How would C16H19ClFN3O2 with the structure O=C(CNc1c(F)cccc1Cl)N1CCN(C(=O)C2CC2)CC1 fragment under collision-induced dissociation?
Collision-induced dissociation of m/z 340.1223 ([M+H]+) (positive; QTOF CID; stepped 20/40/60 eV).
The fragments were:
69.0335 : 6 "C4H5O+"
75.0230 : 3 "C6H3+"
87.0918 : 19 "C4H11N2+"
95.0297 : 7 "C6H4F+"
102.0343 : 6 "C7H4N+"
111.0004 : 10
155.1185 : 28 "C8H15N2O+"
158.0174 : 100 "C7H6ClFN+"
226.0433 : 9 "C11H10ClFNO+"
254.0385 : 13
272.0968 : 5 "C12H16ClFN3O+"
340.1230 : 27 "C16H20ClFN3O2+"
